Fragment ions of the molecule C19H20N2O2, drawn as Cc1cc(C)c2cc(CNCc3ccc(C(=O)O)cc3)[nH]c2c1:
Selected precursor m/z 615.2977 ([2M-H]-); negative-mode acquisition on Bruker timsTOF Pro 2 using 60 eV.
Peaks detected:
big peaks (> 30 %): [150.055	158.097	263.157]
mid-size peaks (5–30 %): [106.066	148.040	157.090	307.143]
